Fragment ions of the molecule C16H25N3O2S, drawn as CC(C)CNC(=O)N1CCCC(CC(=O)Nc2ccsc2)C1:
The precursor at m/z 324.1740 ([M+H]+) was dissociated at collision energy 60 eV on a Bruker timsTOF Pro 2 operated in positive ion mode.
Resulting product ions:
mz,intensity,formula
79.0547,19,C6H7+
80.0500,23,C5H6N+
81.0702,24,C6H9+
83.0496,13,C5H7O+
98.0060,84,C4H4NS+
100.0217,84,C4H6NS+
108.0811,32,C7H10N+
126.0919,100,C7H12NO+
Collision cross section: 183.5
